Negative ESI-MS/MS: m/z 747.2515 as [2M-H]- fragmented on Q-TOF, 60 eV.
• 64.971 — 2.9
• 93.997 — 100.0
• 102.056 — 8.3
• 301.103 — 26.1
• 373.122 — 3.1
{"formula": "C19H22N2O4S", "smiles": "CN(CCC(=O)O)S(=O)(=O)N1Cc2ccccc2CC1c1ccccc1"}
